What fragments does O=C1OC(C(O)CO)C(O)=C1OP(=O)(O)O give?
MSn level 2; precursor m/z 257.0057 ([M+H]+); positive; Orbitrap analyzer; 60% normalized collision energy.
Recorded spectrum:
strong (>30%): 98.9840
medium (5-30%): 95.0126 129.0182 57.0333 67.0176 85.0282 83.0125 55.0177
